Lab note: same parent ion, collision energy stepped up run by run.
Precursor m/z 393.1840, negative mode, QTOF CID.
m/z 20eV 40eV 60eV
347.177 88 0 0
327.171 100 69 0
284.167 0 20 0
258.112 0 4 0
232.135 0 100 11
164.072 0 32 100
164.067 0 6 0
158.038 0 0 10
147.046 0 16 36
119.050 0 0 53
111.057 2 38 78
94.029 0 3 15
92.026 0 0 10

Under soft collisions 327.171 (C19H23N2O3-) leads; under hard collisions 164.072 (C9H10NO2-) leads.
- PRECURSOR_TYPE: [M+HCOO]-
- Give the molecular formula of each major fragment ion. 347.177 C19H24FN2O3-; 327.171 C19H23N2O3-; 232.135 C14H18NO2-; 164.072 C9H10NO2-; 119.050 C8H7O-; 111.057 C5H7N2O-; 94.029 C5H4NO-; 92.026 C6H4O-
- Formula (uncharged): C19H25FN2O3
- Any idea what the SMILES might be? C1C(F)CC(C(N)=O)N1C(=O)CCc1cccc(OC2CCCC2)c1
